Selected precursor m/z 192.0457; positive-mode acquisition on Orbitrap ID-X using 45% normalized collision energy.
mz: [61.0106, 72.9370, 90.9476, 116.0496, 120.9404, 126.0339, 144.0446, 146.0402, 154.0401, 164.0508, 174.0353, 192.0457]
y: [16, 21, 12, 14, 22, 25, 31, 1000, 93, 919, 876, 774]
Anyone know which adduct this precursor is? [M+H]+. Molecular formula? C10H6FNO2. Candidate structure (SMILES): O=C(O)c1cc(F)cc2cccnc12.
